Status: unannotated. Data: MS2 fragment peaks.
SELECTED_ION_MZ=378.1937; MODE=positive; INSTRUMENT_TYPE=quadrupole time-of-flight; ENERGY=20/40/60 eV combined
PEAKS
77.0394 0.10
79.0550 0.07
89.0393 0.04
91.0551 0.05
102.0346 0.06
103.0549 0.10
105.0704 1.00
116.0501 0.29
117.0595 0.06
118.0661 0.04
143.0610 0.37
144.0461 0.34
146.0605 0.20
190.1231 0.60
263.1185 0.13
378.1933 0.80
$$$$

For [M+H]+ the neutral molecule weighs 378.1937 - 1.0073 = 377.1864.
Entry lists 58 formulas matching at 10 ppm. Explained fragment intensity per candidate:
C18H24FN5O3 +0.3 ppm, 96%
C21H23N5O2 +3.3 ppm, 98%
C16H24ClN9 +5.6 ppm, 95%
Fragment-based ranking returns C21H23N5O2; error = +3.3 ppm, RDBE = 13.
Explained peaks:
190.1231 C12H16NO+, loss of C9H8N4O
144.0461 C9H6NO+, loss of C12H18N4O
143.0610 C9H7N2+, loss of C12H17N3O2
116.0501 C8H6N+, loss of C13H18N4O2
105.0704 C8H9+, loss of C13H15N5O2
Explained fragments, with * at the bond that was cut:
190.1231 *Cc1ccccc1CN1CCOCC1
144.0461 *Cc1ccccc1CNC(*)=O
116.0501 *Cc1ccccc1CN*
105.0704 *Cc1ccccc1C*
Our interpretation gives N-({2-[(morpholin-4-yl)methyl]phenyl}methyl)-2-(1H-1,2,3-triazol-1-yl)benzamide (C21H23N5O2): O=C(NCc1ccccc1CN1CCOCC1)c1ccccc1-n1ccnn1
